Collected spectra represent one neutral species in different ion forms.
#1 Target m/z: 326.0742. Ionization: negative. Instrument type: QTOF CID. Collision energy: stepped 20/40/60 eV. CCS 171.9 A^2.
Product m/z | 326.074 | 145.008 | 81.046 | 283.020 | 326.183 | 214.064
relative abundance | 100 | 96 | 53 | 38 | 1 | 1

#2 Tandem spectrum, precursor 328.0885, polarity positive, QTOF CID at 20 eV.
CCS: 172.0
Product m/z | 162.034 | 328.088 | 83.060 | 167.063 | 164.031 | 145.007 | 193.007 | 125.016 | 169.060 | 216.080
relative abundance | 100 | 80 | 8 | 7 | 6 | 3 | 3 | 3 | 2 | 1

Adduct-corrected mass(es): 327.0815 from 326.0742 as [M-H]-, 327.0812 from 328.0885 as [M+H]+.
Chemical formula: C14H18ClN3O2S. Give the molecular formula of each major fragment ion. from the [M+H]+ precursor, 167.063 C10H12Cl+, 145.007 C4H5N2O2S+, 83.060 C4H7N2+. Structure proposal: CC(C)C(NS(=O)(=O)c1cnn(C)c1)c1ccc(Cl)cc1.
